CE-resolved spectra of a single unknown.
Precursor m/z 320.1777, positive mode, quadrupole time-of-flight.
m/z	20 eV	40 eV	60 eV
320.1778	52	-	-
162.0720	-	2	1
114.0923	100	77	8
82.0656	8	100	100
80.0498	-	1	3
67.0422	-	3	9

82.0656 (C5H8N+) becomes the base peak at high energy, while 114.0923 (C6H12NO+) holds that role at low energy.
Adduct: [M+H]+
Formula: C17H22FN3O2
Smiles: COC1CC(C(=O)NCCc2c[nH]c3ccc(F)cc23)N(C)C1
